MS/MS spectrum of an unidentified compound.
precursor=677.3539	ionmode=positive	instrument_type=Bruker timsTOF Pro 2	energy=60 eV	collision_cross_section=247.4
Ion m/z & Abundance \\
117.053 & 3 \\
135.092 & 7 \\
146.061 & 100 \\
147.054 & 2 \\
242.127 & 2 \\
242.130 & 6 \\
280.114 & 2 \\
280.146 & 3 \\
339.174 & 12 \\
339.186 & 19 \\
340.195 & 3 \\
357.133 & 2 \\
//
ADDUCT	[2M+H]+
NEUTRAL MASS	338.1743
PRECURSOR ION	C38H45N8O4+
FRAGMENTS	242.130 C14H16N3O+; 146.061 C9H8NO+; 135.092 C8H11N2+
FORMULA	C19H22N4O2
RDBE	11
GROUPS	lactam, methoxy, nitrile, benzene ring, pyrazole
SMILES	c1(C#N)ccc(Cn2nc(C)c(C3CCCC(=O)N3)c2C)c(OC)c1
